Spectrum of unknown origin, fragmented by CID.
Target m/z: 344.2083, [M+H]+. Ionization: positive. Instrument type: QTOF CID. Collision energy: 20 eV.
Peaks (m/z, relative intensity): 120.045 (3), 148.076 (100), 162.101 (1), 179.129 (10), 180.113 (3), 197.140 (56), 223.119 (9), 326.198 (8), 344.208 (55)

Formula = C18H25N5O2
Smiles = Cn1cnnc1C1CC(O)C(CNC(=O)c2cc[nH]c2C2CCC2)C1
